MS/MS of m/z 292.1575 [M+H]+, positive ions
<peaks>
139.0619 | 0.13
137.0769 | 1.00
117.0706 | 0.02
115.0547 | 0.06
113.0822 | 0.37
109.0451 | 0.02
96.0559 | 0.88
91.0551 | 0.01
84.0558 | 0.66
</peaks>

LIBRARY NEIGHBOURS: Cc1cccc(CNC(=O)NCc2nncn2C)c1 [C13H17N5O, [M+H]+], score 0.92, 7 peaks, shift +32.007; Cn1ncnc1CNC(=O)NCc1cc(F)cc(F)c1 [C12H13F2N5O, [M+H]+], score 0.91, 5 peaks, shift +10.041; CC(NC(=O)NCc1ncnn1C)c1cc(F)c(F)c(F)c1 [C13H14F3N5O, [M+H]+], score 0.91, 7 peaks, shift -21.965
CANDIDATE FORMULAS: C14H18FN5O (+2.4 ppm), C12H23FN3O2P (-3.3 ppm), C8H20F3N5O3 (-5.5 ppm), C17H17N5 (+6.3 ppm); 16 CHNOPSFCl formulas within 10 ppm
FORMULA: C14H18FN5O
SMILES: Cc1cc(CNC(=O)NCc2ncnn2C)cc(C)c1F
INSTRUMENT: Bruker timsTOF Pro 2
COLLISION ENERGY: 40 eV
CCS: 170.6
